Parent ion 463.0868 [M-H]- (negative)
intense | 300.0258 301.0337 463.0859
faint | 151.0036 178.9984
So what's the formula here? C21H20O12
What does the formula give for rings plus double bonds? 12
NP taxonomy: Shikimates and Phenylpropanoids; Flavonoids; Flavonols
Molecular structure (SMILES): O=c1c(OC2OC(CO)C(O)C(O)C2O)c(-c2ccc(O)c(O)c2)oc2cc(O)cc(O)c12
Reported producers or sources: Hypericum perforatum, Malus pumila and 1008 more
Instrument: Orbitrap ID-X
Energy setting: NCE 20
